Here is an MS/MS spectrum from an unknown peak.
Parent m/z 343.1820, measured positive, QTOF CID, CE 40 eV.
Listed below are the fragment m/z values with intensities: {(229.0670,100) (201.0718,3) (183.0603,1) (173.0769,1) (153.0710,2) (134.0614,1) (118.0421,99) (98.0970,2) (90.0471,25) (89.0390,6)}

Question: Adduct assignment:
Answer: [M+H]+
Question: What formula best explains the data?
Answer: C20H23FN2O2
Question: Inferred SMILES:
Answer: CC1CC(N)CCN1C(=O)c1cccc(COc2cccc(F)c2)c1
